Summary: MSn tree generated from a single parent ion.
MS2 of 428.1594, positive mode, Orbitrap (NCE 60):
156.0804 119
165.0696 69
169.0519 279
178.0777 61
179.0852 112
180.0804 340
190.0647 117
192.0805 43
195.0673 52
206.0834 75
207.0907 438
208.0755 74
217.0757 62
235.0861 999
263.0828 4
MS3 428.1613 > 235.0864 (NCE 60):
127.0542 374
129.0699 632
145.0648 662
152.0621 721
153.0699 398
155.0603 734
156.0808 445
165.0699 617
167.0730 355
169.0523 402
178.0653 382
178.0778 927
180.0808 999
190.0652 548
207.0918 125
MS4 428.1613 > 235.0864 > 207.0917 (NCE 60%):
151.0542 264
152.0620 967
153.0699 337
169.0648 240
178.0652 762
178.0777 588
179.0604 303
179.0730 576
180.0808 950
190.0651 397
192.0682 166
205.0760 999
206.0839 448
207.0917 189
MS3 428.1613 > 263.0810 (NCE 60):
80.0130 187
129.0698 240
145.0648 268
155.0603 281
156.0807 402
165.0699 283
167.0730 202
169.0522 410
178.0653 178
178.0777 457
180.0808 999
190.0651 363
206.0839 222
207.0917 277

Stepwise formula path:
C25H22N3O4+ -(C10H11NO3)-> C15H11N2O+ -(CO)-> C14H11N2+
C25H22N3O4+ -(C9H11NO2)-> C16H11N2O2+
Identify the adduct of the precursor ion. [M+H]+. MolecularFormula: C25H21N3O4. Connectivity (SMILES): n1c(-c2ccc3ccccc3c2)ccc(=O)n1CC(=O)NC(Cc1ccccc1)C(=O)O.
